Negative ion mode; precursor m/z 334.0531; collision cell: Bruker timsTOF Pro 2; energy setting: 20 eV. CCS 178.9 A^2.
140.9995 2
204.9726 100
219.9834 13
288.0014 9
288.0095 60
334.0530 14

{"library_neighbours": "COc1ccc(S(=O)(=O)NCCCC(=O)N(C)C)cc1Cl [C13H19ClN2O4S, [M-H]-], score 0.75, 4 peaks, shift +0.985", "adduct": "[M-H]-", "candidate_formulas": "C13H18ClNO5S (+2.9 ppm), C10H20F2NO3PS2 (+4.0 ppm), C13H11FN5O3P (+6.0 ppm), C14H10F5NO3 (+6.8 ppm); 89 CHNOPSFCl formulas within 10 ppm", "formula": "C13H18ClNO5S", "smiles": "CCOC(=O)CCCNS(=O)(=O)c1ccc(OC)c(Cl)c1", "name": "ethyl 4-(3-chloro-4-methoxybenzenesulfonamido)butanoate"}
